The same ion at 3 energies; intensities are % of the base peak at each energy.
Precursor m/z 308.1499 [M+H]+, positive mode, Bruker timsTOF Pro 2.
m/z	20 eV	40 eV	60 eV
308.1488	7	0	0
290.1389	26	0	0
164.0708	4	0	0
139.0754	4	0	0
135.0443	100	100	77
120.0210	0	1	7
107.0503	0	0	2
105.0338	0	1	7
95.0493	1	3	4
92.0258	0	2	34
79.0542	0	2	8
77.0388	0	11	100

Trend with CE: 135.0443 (C8H7O2+) dominant early, 77.0388 (C6H5+) dominant late.
MS2 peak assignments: 290.1389 C16H20NO4+, 135.0443 C8H7O2+, 92.0258 C6H4O+, 77.0388 C6H5+. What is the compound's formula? C16H21NO5. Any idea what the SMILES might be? C(=O)(NCC(C(=O)O)C1CCOCC1)c1ccccc1OC. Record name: 3-[(2-methoxyphenyl)formamido]-2-(oxan-4-yl)propanoic acid.
